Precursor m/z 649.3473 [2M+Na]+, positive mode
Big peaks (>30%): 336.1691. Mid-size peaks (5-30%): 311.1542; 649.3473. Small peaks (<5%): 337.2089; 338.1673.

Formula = C18H23N3O2
Precursor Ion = C36H46N6NaO4+
Instrument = Bruker timsTOF Pro 2
Collision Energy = 20 eV
Ccs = 290.2
